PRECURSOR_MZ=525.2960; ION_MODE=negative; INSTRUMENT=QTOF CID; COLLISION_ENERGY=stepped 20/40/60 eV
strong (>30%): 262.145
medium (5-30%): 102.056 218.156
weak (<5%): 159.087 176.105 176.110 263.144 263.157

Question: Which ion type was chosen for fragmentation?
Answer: [2M-H]-
Question: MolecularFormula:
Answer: C15H21NO3
Question: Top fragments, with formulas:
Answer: 262.145 C15H20NO3-, 218.156 C14H20NO-, 102.056 C4H8NO2-
Question: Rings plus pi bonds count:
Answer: 6
Question: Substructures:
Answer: carboxylic acid, amide, benzene ring
Question: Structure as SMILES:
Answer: CC(C)(CC(=O)NCCCC(=O)O)c1ccccc1
Question: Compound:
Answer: 4-(3-methyl-3-phenylbutanamido)butanoic acid
